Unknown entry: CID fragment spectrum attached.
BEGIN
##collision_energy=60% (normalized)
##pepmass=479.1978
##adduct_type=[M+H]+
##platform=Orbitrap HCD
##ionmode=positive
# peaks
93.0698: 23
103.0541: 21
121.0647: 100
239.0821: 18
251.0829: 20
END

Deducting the [M+H]+ adduct from the precursor gives 479.1978 - 1.0073 = 478.1905 Da.
Accurate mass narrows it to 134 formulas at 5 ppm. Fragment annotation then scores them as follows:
C27H27FN2O5 +0.3 ppm, 100%
C24H32Cl2N4O2 +0.6 ppm, 100%
C25H29F3N2O2S +0.7 ppm, 100%
C23H26N8O2S +1.2 ppm, 100%
C30H26N2O4 +2.6 ppm, 100%
Candidate C30H26N2O4 preferred (+2.6 ppm, RDBE 19); candidates such as C27H27FN2O5 achieve the same coverage only with more heteroatom kinds.
Going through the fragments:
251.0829 C15H11N2O2+, loss of C15H16O2
239.0821 C14H11N2O2+, loss of C16H16O2
121.0647 C8H9O+, loss of C22H18N2O3
103.0541 C8H7+, loss of C22H20N2O4
93.0698 C7H9+, loss of C23H18N2O4
Substructure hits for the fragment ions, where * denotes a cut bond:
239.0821 *Nc1ccc(N*)c2c1C(=O)c1ccccc1C2=O
Structure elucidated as O=C1c2ccccc2C(=O)c2c(NCCc3ccc(O)cc3)ccc(NCCc3ccc(O)cc3)c21; its formula is C30H26N2O4.
